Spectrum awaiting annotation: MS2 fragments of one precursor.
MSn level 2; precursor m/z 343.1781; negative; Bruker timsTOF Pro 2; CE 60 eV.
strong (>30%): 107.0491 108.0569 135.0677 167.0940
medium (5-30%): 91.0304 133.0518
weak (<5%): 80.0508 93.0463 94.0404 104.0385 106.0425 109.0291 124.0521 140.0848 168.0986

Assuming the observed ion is [M-H]-, M is 343.1781 + 1.0073 = 344.1854 Da.
Of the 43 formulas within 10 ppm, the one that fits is C18H24N4O3 (+1.6 ppm, RDBE 9).
Subformula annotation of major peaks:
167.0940 C7H11N4O-, loss of C11H12O2
135.0677 C6H7N4-, loss of C12H16O3
133.0518 C6H5N4-, loss of C12H18O3
108.0569 C5H6N3-, loss of C13H17NO3
107.0491 C7H7O-, loss of C11H16N4O2
93.0463 C5H5N2-, loss of C13H18N2O3
91.0304 C5H3N2-, loss of C13H20N2O3
Q: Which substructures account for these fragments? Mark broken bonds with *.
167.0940 *N1CC(OC)C(c2c[nH]nn2)C1
135.0677 *C1CN(*)CC1c1c[nH]nn1
133.0518 *C1CN(*)CC1c1c[nH]nn1
Identified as CCCOc1cccc(CC(=O)N2CC(OC)C(c3c[nH]nn3)C2)c1 (molecular formula C18H24N4O3).
